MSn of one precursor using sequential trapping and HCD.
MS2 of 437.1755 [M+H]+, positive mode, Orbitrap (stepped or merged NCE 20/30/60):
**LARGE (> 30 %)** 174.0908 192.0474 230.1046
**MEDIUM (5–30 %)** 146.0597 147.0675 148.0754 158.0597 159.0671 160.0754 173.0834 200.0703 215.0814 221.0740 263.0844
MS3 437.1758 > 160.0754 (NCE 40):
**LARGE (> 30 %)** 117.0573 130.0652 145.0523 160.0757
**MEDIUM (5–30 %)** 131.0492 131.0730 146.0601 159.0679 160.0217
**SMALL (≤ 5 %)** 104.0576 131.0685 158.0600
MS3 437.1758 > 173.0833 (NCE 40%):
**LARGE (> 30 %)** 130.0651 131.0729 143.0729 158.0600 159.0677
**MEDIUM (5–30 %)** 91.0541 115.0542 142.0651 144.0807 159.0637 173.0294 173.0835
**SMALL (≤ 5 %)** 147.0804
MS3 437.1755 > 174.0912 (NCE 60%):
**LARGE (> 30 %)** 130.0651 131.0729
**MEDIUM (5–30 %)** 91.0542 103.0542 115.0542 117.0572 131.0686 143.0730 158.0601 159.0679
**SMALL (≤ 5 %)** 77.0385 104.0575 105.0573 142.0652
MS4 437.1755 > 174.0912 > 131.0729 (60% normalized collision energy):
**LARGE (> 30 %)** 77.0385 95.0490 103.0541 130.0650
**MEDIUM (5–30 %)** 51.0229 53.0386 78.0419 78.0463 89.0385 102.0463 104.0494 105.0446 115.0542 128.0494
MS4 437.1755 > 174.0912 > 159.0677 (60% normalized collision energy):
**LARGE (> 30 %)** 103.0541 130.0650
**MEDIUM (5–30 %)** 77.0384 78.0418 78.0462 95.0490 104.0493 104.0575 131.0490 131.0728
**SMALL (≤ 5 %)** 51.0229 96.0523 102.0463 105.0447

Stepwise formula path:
C22H25N6O2S+ -(C12H15N5OS)-> C10H10NO+
C22H25N6O2S+ -(C11H14N5OS)-> C11H11NO+
C22H25N6O2S+ -(C11H13N5OS)-> C11H12NO+ -(C2H3O)-> C9H9N+
C22H25N6O2S+ -(C11H13N5OS)-> C11H12NO+ -(CH3)-> C10H9NO+
- Chemical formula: C22H24N6O2S
- Which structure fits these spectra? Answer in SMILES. CCc1ccccc1-n1nnnc1SCC(=O)NCCc1c[nH]c2cc(OC)ccc12
